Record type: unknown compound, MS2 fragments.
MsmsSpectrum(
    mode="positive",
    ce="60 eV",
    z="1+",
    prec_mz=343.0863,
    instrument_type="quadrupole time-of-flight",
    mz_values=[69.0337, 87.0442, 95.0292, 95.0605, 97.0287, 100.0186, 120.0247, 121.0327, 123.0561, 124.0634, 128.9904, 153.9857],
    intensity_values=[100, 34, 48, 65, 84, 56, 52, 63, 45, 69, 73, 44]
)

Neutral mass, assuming [M+H]+: 343.0863 - 1.0073 = 342.0790 Da.
103 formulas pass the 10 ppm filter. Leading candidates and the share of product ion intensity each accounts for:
C16H12ClFN6 -1.7 ppm, 95%
C15H16ClFN2O4 +2.2 ppm, 100%
C13H15FN4O4S -2.3 ppm, 100%
C14H16FN2O5P +2.7 ppm, 100%
C11H15ClN8OS +3.6 ppm, 100%
Explained-intensity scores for C15H16ClFN2O4 and C13H15FN4O4S are indistinguishable; the molecular formula is C15H16ClFN2O4 (+2.2 ppm, RDBE 8).
Explaining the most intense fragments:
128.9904 C6H3ClF+, loss of C9H14N2O4
124.0634 C6H8N2O+, loss of C9H9ClFO3
97.0287 C5H5O2+, loss of C10H12ClFN2O2
95.0605 C5H7N2+, loss of C10H10ClFO4
69.0337 C4H5O+, loss of C11H12ClFN2O3
Here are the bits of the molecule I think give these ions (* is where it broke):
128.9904 *c1ccc(F)cc1Cl
97.0287 *COC1(*)CCOC1
69.0337 *C1(*)CCOC1
Correct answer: C1(OCC)(c2nnc(COc3ccc(F)cc3Cl)o2)CCOC1 with formula C15H16ClFN2O4
